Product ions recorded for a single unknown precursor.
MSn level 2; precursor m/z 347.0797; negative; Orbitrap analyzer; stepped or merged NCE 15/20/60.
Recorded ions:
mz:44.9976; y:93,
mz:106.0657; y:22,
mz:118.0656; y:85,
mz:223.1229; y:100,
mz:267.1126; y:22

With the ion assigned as [M+Cl]-, the free molecule has mass 347.0797 - 34.9694 = 312.1103.
Against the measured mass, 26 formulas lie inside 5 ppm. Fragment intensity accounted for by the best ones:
C9H20N4O6S -0.2 ppm, 67%
C17H16N2O4 -2.3 ppm, 100%
C8H18FN6O4P -2.6 ppm, 74%
best_formula=C17H16N2O4 ppm_error=-2.3 rdbe=11
Main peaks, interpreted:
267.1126 C16H15N2O2-, loss of CHClO2
223.1229 C15H15N2-, loss of C2HClO4
118.0656 C8H8N-, loss of C9H8ClNO4
106.0657 C7H8N-, loss of C10H8ClNO4
44.9976 CHO2-, loss of C16H15ClN2O2
Formula C17H16N2O4 - structure O=C(Nc1ccccc1)OCC1CN(c2ccccc2)C(=O)O1.
